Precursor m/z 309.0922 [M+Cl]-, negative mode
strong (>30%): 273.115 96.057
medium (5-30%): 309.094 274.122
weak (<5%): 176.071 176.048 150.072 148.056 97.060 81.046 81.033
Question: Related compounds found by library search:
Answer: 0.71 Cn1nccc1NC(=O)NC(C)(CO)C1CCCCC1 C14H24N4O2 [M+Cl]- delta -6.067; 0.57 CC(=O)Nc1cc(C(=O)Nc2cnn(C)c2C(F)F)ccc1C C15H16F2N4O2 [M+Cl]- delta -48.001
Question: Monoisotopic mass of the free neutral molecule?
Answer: 274.1230
Question: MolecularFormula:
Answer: C14H15FN4O
Question: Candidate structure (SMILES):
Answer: Cn1nccc1NC(=O)NC1CC1c1ccc(F)cc1
Question: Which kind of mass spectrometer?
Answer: Bruker timsTOF Pro 2
Question: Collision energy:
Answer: 20 eV
Question: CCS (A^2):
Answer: 176.1
